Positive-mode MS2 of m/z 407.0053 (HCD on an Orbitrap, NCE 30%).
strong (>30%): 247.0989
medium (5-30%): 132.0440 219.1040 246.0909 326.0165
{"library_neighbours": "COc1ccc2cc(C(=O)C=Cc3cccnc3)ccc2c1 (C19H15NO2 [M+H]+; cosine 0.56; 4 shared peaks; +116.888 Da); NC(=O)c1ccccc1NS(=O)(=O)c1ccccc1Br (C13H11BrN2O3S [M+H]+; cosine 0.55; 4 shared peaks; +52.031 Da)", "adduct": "[M+H]+", "neutral_mass": "405.9987", "formula": "C17H15BrN2O3S", "fragments": "326.0165 C17H13BrNO+, 247.0989 C17H13NO+, 246.0909 C17H12NO+", "smiles": "NS(=O)(=O)c1cccc(NC(=O)C2C3Cc4c(Br)cccc4C32)c1"}
